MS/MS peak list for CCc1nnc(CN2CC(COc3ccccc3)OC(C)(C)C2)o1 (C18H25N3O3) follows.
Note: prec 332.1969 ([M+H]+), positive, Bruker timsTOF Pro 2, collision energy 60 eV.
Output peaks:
70.0662 44 C4H8N+
77.0394 49 C6H5+
79.0553 18 C6H7+
82.0660 20 C5H8N+
83.0739 11 C5H9N+
84.0453 5 C4H6NO+
84.0816 60 C5H10N+
86.0970 5 C5H12N+
91.0550 30 C7H7+
96.0814 12 C6H10N+
98.0607 86 C5H8NO+
98.0970 100 C6H12N+
103.0545 9 C8H7+
105.0706 20 C8H9+
107.0496 19 C7H7O+
112.1130 6 C7H14N+
114.0919 6 C6H12NO+
126.0918 8 C7H12NO+
131.0493 6 C9H7O+
140.1074 8 C8H14NO+
CCS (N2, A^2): 181.9
